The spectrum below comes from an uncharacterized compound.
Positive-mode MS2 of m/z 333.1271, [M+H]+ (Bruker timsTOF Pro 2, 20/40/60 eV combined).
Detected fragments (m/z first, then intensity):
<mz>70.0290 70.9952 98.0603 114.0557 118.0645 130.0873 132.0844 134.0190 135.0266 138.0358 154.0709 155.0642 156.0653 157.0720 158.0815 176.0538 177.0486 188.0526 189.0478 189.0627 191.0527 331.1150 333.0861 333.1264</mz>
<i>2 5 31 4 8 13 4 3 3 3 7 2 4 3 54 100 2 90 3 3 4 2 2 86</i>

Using [M+H]+, the arithmetic 333.1271 - 1.0073 gives 332.1198 Da for M.
Formula: C17H20N2O3S, +1.1 ppm, RDBE 9 (one of 72 candidates at 10 ppm).
Fragment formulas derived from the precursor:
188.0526 C11H10NS+, loss of C6H11NO3
176.0538 C10H10NS+, loss of C7H11NO3
158.0815 C7H12NO3+, loss of C10H9NS
156.0653 C7H10NO3+, loss of C10H11NS
130.0873 C6H12NO2+, loss of C11H9NOS
114.0557 C5H8NO2+, loss of C12H13NOS
98.0603 C5H8NO+, loss of C12H13NO2S
Putative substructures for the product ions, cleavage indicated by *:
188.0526 *Cc1cnc(-c2ccc(C)cc2)s1
176.0538 *c1cnc(-c2ccc(C)cc2)s1
158.0815 *CN1CCOC(C(=O)OC)C1
156.0653 *CN1CCOC(C(=O)OC)C1
These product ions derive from COC(=O)C1CN(Cc2cnc(-c3ccc(C)cc3)s2)CCO1, molecular formula C17H20N2O3S.
